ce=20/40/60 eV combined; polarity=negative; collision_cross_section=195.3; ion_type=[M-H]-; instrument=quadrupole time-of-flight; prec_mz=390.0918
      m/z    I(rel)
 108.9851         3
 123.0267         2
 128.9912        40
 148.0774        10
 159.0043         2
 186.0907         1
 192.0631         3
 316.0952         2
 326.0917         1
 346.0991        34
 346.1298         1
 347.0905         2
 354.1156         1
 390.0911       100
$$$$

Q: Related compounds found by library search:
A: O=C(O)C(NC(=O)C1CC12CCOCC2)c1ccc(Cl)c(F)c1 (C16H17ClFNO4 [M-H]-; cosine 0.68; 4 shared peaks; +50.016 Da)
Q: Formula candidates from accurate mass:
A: C20H19ClFNO4 (+1.1 ppm), C24H13F4N (+1.7 ppm), C21H14FN3O4 (+5.7 ppm); 152 CHNOPSFCl formulas within 10 ppm
Q: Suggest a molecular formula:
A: C20H19ClFNO4
Q: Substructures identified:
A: carboxylic acid; amide; benzene ring; aryl fluoride; aryl chloride
Q: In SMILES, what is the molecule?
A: O=C(CCc1ccc(C(=O)O)cc1)NC1CCOC1c1ccc(Cl)c(F)c1
